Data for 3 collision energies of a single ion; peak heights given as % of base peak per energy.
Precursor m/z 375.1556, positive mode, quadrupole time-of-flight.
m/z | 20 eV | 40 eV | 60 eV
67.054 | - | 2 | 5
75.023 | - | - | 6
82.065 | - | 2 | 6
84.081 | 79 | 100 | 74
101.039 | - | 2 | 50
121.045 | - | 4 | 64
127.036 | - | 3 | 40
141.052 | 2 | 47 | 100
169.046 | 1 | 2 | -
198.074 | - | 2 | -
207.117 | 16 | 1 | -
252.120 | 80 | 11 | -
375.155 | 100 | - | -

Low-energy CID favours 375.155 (C17H25F2N2O3S+), whereas high-energy CID favours 141.052 (C8H7F2+).
Ionization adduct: [M+H]+
Which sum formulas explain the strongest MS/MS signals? 252.120 C14H16F2NO+; 141.052 C8H7F2+; 127.036 C7H5F2+; 121.045 C8H6F+; 101.039 C8H5+; 84.081 C5H10N+
Give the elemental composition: C17H24F2N2O3S
Structure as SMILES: CCN(C1CCN(C(=O)CCc2c(F)cccc2F)CC1)S(C)(=O)=O
